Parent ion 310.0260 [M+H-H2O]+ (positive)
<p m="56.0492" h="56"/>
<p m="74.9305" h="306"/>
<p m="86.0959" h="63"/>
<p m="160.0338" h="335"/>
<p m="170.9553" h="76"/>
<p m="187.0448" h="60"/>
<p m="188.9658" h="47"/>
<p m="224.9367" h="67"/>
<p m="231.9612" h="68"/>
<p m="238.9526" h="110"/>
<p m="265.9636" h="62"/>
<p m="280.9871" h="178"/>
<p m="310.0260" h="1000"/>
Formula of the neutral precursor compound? C14H18BrNOS
Parent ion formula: C14H17BrNS+
MS2 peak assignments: 280.9871 C12H12BrNS+; 238.9526 C10H8BrS+; 224.9367 C9H6BrS+; 160.0338 C10H8S+; 86.0959 C5H12N+
Equivalents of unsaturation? 6
Structure, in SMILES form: c1c(C(O)CN(CC)CC)sc2ccc(Br)cc12
Instrument: Orbitrap ID-X
CE: NCE 20/45/60 merged
